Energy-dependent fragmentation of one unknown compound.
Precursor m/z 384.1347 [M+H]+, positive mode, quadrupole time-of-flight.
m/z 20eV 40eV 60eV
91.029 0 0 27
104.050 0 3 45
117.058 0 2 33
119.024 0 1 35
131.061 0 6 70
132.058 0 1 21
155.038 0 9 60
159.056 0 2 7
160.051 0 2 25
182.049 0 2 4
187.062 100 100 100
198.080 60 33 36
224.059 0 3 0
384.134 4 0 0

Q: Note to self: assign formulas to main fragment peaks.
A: 198.080 C9H13ClN3+, 187.062 C9H7N4O+, 160.051 C8H6N3O+, 155.038 C7H8ClN2+, 131.061 C8H7N2+, 119.024 C6H3N2O+, 117.058 C8H7N+, 104.050 C7H6N+
Q: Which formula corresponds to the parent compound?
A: C18H18ClN7O
Q: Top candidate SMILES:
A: C1CN(C(=O)Nc2cccnc2-n2cccn2)CCN1c1ccncc1Cl
Q: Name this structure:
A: 4-(3-chloropyridin-4-yl)-N-[2-(1H-pyrazol-1-yl)pyridin-3-yl]piperazine-1-carboxamide
